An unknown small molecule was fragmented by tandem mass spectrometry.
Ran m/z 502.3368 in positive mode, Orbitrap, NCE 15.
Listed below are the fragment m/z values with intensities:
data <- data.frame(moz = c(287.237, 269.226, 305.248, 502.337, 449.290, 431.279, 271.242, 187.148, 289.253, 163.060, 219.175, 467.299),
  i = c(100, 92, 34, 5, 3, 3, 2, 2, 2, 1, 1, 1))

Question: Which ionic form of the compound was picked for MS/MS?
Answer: [M+NH4]+
Question: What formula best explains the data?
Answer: C26H44O8
Question: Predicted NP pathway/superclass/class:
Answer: Terpenoids > Diterpenoids > Labdane diterpenoids
Question: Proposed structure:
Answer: C1CC2(C)C(CCC(C)=CCO)C(=C)C(OC3OC(CO)C(O)C(O)C3O)CC2C(C)(C)C1O
